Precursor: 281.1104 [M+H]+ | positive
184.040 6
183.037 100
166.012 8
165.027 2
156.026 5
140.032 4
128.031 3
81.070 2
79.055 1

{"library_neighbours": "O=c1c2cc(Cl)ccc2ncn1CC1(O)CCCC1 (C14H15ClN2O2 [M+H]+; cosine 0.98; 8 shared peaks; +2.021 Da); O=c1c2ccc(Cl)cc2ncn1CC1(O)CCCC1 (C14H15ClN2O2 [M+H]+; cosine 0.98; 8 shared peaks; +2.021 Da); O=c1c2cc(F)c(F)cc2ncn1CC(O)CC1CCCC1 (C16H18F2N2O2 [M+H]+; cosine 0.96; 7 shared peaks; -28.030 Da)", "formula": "C14H14F2N2O2", "precursor_ion": "C14H15F2N2O2+", "fragments": "183.037 C8H5F2N2O+; 166.012 C8H2F2NO+", "smiles": "O=c1c2cc(F)c(F)cc2ncn1CC1(O)CCCC1", "name": "6,7-difluoro-3-[(1-hydroxycyclopentyl)methyl]-3,4-dihydroquinazolin-4-one", "instrument": "Bruker timsTOF Pro 2", "collision_energy": "40 eV"}
